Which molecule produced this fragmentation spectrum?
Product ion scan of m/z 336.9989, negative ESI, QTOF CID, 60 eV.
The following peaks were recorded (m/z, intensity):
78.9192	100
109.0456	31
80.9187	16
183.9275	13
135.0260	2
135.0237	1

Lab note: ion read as [M-H]-, so M = 336.9989 + 1.0073 = 338.0062 Da.
Allowing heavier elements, C14H12BrFN2O2 fits at -1.3 ppm (RDBE 9).
Which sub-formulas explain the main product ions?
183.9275 C5HBrN2O-, loss of C9H10FO
109.0456 C7H6F-, loss of C7H5BrN2O2
78.9192 Br-, loss of C14H11FN2O2; bromide
Substructures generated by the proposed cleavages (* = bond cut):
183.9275 *Nc1cc(Br)c(=O)n(*)c1
109.0456 *Cc1ccccc1F
Our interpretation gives N-(5-bromo-1-methyl-6-oxo-1,6-dihydropyridin-3-yl)-2-(2-fluorophenyl)acetamide (C14H12BrFN2O2): Cn1cc(NC(=O)Cc2ccccc2F)cc(Br)c1=O
